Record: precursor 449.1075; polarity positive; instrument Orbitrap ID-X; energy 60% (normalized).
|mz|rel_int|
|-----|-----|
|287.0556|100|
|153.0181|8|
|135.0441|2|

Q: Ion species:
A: [M+H]+
Q: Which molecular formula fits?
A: C21H20O11
Q: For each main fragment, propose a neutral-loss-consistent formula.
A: 287.0556 C15H11O6+, 153.0181 C7H5O4+
Q: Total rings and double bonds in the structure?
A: 12
Q: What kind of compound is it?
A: Flavonoids / Flavonoid glycosides
Q: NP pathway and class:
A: Shikimates and Phenylpropanoids; Flavonoids
Q: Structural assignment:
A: O(c1ccc(-c2cc(=O)c3c(O)cc(O)cc3o2)cc1O)C1OC(CO)C(O)C(O)C1O
Q: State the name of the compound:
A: luteolin-4'-o-glucoside
